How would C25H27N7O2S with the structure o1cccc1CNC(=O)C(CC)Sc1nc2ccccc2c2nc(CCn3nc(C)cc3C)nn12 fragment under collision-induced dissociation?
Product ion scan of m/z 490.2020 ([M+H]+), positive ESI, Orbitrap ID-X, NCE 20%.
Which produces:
81.0333	104
97.0759	27
213.0772	27
297.0807	999
314.1071	59
325.1234	48
393.1498	40
394.1340	314
490.2026	734
